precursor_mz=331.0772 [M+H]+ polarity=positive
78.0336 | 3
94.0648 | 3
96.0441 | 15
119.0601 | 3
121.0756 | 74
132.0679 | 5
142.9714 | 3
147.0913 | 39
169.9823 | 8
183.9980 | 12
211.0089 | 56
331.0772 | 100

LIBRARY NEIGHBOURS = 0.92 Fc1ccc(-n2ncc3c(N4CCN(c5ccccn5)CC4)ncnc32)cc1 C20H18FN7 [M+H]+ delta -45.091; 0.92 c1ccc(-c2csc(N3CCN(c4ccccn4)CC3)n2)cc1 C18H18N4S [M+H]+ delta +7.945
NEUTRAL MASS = 330.0706
CANDIDATE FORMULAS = C11H20FO6PS (-0.9 ppm), C13H13ClF2N4O2 (+1.3 ppm), C16H15ClN4S (-2.0 ppm), C13H18N2O4S2 (-2.7 ppm), C12H18Cl2F2N2O2 (-4.3 ppm); 45 CHNOPSFCl formulas within 5 ppm
FORMULA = C16H15ClN4S
SMILES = Clc1cccc2sc(N3CCN(c4ccccn4)CC3)nc12
INSTRUMENT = Orbitrap ID-X
COLLISION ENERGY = stepped or merged NCE 20/30/45/60
